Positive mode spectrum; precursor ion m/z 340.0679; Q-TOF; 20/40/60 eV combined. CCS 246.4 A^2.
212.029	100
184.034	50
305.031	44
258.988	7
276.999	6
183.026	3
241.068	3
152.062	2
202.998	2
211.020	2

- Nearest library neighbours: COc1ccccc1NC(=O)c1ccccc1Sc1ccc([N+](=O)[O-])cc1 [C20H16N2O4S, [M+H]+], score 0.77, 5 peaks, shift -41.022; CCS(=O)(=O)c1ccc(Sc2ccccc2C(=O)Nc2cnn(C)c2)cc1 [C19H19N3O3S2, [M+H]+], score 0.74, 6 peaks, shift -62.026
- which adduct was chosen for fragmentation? [M+NH4]+
- Formula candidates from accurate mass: C13H14ClF2O3P (+1.1 ppm), C15H14O4S2 (+2.2 ppm), C18H11ClN2S (+2.9 ppm); 102 CHNOPSFCl formulas within 10 ppm
- Elemental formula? C15H14O4S2
- Note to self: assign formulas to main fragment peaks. 305.031 C15H13O3S2+, 212.029 C13H8OS+, 184.034 C12H8S+
- Notes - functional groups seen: carboxylic acid; sulfone; benzene ring
- Can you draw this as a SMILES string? CCS(=O)(=O)c1ccc(Sc2ccccc2C(=O)O)cc1
